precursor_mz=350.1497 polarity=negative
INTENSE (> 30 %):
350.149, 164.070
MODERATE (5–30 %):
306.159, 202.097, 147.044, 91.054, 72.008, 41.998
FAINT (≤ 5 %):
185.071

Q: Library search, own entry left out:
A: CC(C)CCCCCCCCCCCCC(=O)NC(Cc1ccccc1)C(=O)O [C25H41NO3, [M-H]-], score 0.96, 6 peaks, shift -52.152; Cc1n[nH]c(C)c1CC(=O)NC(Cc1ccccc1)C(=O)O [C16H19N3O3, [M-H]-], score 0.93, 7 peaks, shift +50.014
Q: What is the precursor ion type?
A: [M-H]-
Q: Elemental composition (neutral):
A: C20H21N3O3
Q: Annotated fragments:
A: 306.159 C19H20N3O-, 202.097 C11H12N3O-, 164.070 C9H10NO2-, 91.054 C7H7-, 72.008 C2H2NO2-, 41.998 CNO-
Q: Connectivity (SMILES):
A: Cn1cnc2cc(CCC(=O)NC(Cc3ccccc3)C(=O)O)ccc21
Q: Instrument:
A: Orbitrap ID-X
Q: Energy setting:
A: merged NCE 20/30/60
